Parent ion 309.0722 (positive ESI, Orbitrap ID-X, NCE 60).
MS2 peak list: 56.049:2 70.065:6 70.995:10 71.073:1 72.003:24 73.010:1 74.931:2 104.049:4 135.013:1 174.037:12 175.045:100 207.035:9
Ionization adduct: [M+H]+. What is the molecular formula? C14H16N2O2S2. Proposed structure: Cc1csc(-c2ccc(S(=O)(=O)NC3(C)CC3)cc2)n1.
